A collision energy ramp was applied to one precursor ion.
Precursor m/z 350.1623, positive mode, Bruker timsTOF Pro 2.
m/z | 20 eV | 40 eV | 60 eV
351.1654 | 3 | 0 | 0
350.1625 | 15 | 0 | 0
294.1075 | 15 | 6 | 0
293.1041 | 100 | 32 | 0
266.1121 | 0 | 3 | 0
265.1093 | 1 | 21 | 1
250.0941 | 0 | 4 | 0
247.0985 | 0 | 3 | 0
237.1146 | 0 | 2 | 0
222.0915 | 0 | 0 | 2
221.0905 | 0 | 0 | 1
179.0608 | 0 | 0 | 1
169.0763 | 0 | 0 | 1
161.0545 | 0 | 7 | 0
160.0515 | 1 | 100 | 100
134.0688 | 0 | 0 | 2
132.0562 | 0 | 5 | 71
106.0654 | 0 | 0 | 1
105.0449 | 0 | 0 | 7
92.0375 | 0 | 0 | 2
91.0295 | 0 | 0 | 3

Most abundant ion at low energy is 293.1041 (C16H13N4O2+); at high energy it is 160.0515 (C8H6N3O+).
- Which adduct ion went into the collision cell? [M+H]+
- For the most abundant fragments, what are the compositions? 293.1041 C16H13N4O2+, 265.1093 C15H13N4O+, 160.0515 C8H6N3O+, 132.0562 C7H6N3+
- Elemental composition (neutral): C19H19N5O2
- Assigned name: N-[5-(cyclopropylcarbamoyl)-2-methylphenyl]-2-methyl-3H-imidazo[4,5-b]pyridine-6-carboxamide
- Translate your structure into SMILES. Cc1nc2cc(C(=O)Nc3cc(C(=O)NC4CC4)ccc3C)cnc2[nH]1
